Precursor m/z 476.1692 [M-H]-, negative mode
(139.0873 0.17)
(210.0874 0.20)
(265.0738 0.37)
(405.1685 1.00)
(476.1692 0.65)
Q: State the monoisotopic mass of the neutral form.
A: 477.1779
Q: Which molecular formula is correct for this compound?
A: C22H28ClN5O5
Q: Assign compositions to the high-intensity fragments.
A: 405.1685 C20H26ClN4O3-; 210.0874 C9H12N3O3-; 139.0873 C7H11N2O-
Q: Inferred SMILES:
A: C(C#N)(CC(=O)O)NC(=O)C1CCCN1C(=O)C(NC(=O)c1ccc(N)c(Cl)c1)C(C)(C)C
Q: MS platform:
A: Orbitrap ID-X
Q: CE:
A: NCE 20%
